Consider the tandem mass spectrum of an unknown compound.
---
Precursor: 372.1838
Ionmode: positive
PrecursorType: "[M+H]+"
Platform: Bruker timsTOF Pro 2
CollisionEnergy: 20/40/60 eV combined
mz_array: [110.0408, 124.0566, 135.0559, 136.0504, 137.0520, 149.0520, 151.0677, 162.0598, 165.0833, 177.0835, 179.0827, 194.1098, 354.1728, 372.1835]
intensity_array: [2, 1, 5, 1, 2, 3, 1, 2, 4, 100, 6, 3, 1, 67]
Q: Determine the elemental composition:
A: C19H22FN5O2
Q: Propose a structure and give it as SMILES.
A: CC1Cc2c(C(=O)NCCc3nc4ccc(F)cc4n3C)n[nH]c2C(C)O1
